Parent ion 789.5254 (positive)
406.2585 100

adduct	[2M+Na]+
formula	C22H33N5O
fragments	406.2585 C22H33N5NaO+
rdbe	9
instrument	Bruker timsTOF Pro 2
collision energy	60 eV
ccs	287.2
